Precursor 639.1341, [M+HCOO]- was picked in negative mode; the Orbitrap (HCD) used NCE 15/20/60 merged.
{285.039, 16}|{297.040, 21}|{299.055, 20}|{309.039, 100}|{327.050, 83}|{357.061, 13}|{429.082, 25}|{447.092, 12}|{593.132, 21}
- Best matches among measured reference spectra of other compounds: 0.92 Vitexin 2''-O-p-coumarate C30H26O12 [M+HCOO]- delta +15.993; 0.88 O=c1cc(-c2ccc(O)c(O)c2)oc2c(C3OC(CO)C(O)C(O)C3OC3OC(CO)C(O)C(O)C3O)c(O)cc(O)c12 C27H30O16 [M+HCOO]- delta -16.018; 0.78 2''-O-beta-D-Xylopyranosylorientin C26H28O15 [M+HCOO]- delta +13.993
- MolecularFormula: C30H26O13
- Compound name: Orientin-2''-O-p-trans-coumarate
- Any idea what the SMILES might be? O=C(C=Cc1ccc(O)cc1)OC1C(c2c(O)cc(O)c3c(=O)cc(-c4ccc(O)c(O)c4)oc23)OC(CO)C(O)C1O
- Commonly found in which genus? Trigonella
